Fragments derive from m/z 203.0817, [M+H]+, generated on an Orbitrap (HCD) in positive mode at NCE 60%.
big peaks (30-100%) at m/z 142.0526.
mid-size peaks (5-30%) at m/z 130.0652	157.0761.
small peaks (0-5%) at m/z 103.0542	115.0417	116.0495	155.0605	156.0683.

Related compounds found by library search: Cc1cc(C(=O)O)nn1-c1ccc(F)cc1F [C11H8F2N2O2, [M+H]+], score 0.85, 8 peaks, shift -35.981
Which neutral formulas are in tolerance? C11H10N2O2 (+1.0 ppm), C6H13F3N2S (-3.6 ppm), C8H14ClF3 (+4.0 ppm), C8H11FN2O3 (-4.7 ppm)
What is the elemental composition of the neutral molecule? C11H10N2O2
Which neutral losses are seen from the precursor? CH2O2 (formic acid (or H2O + CO)) to 157.0761
What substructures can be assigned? carboxylic acid, benzene ring, imidazole
Assigned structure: Cn1cc(-c2ccccc2)nc1C(=O)O
